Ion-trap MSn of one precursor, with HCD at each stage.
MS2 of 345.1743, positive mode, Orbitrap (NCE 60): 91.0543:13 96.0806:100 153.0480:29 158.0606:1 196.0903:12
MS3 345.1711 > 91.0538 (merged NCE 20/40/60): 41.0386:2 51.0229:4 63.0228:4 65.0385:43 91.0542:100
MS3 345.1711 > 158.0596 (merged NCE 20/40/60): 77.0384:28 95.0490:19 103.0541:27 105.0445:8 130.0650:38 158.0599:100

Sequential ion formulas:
C18H25N4OS+ -(C11H18N4OS)-> C7H7+
C18H25N4OS+ -(C8H17N3S)-> C10H8NO+
Precursor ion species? [M+H]+. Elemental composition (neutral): C18H24N4OS. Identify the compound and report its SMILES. Cc1nnc(C2CCN(CC(=O)Nc3ccc(C)c(C)c3)CC2)s1.
